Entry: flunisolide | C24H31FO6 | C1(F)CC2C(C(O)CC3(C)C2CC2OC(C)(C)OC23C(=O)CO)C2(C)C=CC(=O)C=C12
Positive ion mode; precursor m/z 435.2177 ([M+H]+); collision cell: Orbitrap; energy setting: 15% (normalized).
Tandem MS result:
<peaks>
155.070/21 "C8H11O3+"
171.080/23 "C12H11O+"
197.095/26 "C14H13O+"
213.127/15 "C15H17O+"
223.111/44 "C16H15O+"
225.127/41 "C16H17O+"
249.127/15
261.127/28
263.142/28
275.142/22
279.138/24 "C19H19O2+"
281.152/15 "C19H21O2+"
293.153/28 "C20H21O2+"
303.138/33 "C21H19O2+"
321.148/100 "C21H21O3+"
339.158/73 "C21H23O4+"
397.202/25 "C21H30FO6+"
417.207/15 "C24H30FO5+"
435.218/17 "C24H32FO6+"
</peaks>
